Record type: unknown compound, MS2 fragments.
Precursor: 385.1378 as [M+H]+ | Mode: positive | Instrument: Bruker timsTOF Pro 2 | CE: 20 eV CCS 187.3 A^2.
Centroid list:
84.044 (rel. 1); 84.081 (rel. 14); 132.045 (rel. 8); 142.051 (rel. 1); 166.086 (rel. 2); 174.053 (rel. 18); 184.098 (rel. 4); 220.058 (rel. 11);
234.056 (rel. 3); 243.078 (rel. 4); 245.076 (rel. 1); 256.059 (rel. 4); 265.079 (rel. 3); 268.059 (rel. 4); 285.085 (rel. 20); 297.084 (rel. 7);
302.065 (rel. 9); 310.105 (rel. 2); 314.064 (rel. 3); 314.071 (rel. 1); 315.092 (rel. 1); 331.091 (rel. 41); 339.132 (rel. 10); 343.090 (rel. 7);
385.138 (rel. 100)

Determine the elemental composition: C18H19F3N2O4
Molecular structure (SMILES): c1(C(NC(=O)C2CC(=O)N(CC3CC3)C2)C(=O)O)ccccc1C(F)(F)F
